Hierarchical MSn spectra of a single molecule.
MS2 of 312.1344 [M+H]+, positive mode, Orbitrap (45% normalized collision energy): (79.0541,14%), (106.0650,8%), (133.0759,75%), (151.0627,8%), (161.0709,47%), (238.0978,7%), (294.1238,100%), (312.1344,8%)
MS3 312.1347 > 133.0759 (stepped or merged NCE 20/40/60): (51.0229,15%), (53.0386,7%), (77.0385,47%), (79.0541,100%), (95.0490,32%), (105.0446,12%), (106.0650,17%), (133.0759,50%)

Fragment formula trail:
C17H18N3O3+ -(C9H9NO3)-> C8H9N2+
Question: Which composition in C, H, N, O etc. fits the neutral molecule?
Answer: C17H17N3O3
Question: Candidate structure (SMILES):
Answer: O=C(Nc1ccc2c(c1)OCCO2)c1ncnc2c1CCCC2
